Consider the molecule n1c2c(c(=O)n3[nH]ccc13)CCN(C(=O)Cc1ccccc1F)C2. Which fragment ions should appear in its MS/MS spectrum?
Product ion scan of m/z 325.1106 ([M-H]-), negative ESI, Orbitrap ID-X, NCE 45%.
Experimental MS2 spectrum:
LARGE (over 30%)	189.077 [C9H9N4O-]
MEDIUM (5 to 30%)	187.062 [C9H7N4O-], 188.069 [C9H8N4O-], 305.103 [C17H13N4O2-], 325.110 [C17H14FN4O2-]
SMALL (up to 5%)	102.034 [C7H4N-], 160.051 [C8H6N3O-], 161.059 [C8H7N3O-], 161.071 [C9H9N2O-], 162.067 [C8H8N3O-], 240.036, 303.087
